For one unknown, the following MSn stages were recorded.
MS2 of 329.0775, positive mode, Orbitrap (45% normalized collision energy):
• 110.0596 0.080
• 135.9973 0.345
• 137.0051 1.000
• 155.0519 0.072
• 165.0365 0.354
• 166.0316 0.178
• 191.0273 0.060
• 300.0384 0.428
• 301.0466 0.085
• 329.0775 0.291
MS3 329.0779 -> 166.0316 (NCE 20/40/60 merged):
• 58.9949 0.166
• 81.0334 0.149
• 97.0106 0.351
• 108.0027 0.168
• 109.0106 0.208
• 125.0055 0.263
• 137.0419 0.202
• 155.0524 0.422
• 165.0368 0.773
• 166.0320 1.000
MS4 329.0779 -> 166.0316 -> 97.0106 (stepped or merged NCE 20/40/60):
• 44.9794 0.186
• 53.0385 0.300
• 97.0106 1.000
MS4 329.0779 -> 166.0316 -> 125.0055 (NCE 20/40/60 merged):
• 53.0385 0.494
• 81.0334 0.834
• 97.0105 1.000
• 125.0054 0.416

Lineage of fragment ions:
C17H17N2OS2+ -(C9H9NS)-> C8H8NOS+ -(C2H3N)-> C6H5OS+
Q: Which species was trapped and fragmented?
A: [M+H]+
Q: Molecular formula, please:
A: C17H16N2OS2
Q: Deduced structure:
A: CCSc1cccc(C(=O)Nc2ccc3nc(C)sc3c2)c1
